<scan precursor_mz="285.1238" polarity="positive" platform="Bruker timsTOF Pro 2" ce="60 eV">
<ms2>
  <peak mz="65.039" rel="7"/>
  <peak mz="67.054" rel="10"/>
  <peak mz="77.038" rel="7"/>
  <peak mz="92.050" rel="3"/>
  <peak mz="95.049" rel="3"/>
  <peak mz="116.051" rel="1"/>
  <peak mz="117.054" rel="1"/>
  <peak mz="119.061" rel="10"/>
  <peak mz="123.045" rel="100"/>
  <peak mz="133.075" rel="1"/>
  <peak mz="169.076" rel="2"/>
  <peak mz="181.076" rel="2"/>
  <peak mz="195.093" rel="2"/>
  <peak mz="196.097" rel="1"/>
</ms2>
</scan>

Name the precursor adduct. [M+H]+. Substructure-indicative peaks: 77.038 = phenyl. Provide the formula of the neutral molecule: C16H16N2O3. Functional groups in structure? amide; lactam; benzene ring; furan. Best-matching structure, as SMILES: Cc1cc(C)c(C(=O)N2c3ccccc3NC(=O)C2C)o1.
